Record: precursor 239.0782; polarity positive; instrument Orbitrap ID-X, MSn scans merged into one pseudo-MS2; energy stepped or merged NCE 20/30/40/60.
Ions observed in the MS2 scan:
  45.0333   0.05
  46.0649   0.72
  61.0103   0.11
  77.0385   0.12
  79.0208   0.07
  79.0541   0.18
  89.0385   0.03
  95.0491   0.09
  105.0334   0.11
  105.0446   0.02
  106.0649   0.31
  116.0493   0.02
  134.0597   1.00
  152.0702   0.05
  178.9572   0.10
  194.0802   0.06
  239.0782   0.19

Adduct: [M+Na]+
Formula: C12H12N2O2
Groups: carboxylic acid, benzene ring, pyrazole
Smiles: n1(-c2ccc(C)cc2)nc(C(=O)O)cc1C
